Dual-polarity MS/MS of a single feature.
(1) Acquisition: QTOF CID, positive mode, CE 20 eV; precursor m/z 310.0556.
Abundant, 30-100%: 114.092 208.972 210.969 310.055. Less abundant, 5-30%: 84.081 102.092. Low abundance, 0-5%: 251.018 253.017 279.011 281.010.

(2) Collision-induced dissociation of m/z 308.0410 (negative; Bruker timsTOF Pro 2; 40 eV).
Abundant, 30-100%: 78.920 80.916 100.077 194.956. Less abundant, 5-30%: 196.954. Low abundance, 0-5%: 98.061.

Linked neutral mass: 309.0483 from 310.0556 as [M+H]+; 309.0483 from 308.0410 as [M-H]-
MolecularFormula: C13H16BrN3O. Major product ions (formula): from the [M-H]- precursor, 194.956 C7H4BrN2-, 100.077 C5H10NO-, 78.920 Br-. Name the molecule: 3-[(4-bromo-2-cyanophenyl)amino]-N,2,2-trimethylpropanamide. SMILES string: CNC(=O)C(C)(C)CNc1ccc(Br)cc1C#N.
